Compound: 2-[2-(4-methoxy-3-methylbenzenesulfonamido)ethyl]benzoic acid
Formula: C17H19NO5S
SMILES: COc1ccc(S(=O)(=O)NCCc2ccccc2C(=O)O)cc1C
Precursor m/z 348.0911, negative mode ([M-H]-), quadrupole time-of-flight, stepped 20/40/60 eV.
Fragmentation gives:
103.0554 8
121.0539 41
147.0454 25
185.0163 37
198.0234 3
200.0388 100
304.1015 27
348.0913 34
